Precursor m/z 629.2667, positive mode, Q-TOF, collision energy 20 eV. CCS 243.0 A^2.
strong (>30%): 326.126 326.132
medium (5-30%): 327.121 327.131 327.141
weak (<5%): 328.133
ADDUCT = [2M+Na]+
NEUTRAL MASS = 303.1383
FORMULA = C16H18FN3O2
